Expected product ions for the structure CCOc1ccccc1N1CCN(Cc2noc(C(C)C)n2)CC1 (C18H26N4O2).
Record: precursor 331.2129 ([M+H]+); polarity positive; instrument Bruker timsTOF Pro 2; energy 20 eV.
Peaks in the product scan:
176.1079 = 2 [C11H14NO+]
203.1189 = 6 [C12H15N2O+]
204.1264 = 10 [C12H16N2O+]
219.1503 = 100 [C13H19N2O+]
331.2137 = 70 [C18H27N4O2+]
